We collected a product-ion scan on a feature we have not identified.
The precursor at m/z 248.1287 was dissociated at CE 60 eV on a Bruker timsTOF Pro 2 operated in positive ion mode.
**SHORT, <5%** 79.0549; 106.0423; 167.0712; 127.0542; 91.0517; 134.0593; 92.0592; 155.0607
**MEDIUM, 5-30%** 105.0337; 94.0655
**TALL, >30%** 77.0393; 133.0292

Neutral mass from [M+H]+: 248.1287 - 1.0073 = 247.1214 Da.
There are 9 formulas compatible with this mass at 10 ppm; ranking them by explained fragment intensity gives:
C14H17NO3 +2.3 ppm, 98%
C7H14FN7O2 +8.6 ppm, 87%
C7H17N7OS -0.4 ppm, 85%
Top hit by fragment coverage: C14H17NO3 [+2.3 ppm, RDBE 7]
Peak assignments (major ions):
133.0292 C8H5O2+, loss of C6H13NO
105.0337 C7H5O+, loss of C7H13NO2; benzoyl
94.0655 C6H8N+, loss of C8H10O3
77.0393 C6H5+, loss of C8H13NO3; phenyl
What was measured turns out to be C=C1CCN(C(=O)c2ccc(O)c(CO)c2)CC1, i.e. C14H17NO3.
